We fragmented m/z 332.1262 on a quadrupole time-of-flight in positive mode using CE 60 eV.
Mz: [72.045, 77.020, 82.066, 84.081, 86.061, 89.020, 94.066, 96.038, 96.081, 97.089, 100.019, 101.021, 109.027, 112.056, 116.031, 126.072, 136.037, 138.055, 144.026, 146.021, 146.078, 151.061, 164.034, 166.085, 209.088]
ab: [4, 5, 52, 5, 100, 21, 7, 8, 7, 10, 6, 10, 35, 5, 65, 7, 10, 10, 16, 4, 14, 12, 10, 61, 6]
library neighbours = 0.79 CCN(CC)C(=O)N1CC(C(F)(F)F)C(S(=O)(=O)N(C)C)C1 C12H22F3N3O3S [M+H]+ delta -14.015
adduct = [M+H]+
neutral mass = 331.1177
formula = C11H20F3N3O3S
precursor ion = C11H21F3N3O3S+
fragments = 109.027 C4H4F3+; 89.020 C4H3F2+; 86.061 C4H8NO+
name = (3S,4S)-3-(dimethylsulfamoyl)-N-ethyl-N-methyl-4-(trifluoromethyl)pyrrolidine-1-carboxamide
smiles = CCN(C)C(=O)N1CC(C(F)(F)F)C(S(=O)(=O)N(C)C)C1
